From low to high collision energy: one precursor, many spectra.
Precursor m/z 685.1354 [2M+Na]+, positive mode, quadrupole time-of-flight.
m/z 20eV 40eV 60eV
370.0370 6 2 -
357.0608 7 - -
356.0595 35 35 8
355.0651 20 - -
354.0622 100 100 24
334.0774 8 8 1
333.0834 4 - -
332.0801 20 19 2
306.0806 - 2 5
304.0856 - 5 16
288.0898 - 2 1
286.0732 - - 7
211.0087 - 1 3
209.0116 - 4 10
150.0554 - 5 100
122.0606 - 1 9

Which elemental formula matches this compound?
C16H14ClN3O3
Proposed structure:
COc1c(Cl)cccc1-c1noc(-c2noc3c2CCCC3)n1
